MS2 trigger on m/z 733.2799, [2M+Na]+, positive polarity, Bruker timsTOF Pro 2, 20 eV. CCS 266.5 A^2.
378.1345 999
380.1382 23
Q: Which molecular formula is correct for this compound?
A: C17H23ClFN3O2
